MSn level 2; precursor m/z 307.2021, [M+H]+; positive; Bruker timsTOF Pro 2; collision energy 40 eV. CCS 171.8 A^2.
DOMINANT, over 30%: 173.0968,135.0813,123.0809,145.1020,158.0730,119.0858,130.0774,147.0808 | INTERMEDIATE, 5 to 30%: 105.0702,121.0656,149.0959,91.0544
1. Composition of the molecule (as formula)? C17H26N2O3
2. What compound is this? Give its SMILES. CCC(C)NC(=O)NCc1ccc(C)cc1OC1CCOC1
